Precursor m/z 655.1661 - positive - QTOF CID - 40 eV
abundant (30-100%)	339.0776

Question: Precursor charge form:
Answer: [2M+Na]+
Question: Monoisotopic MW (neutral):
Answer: 316.0882
Question: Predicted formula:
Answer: C16H16N2O3S
Question: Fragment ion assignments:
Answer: 339.0776 C16H16N2NaO3S+
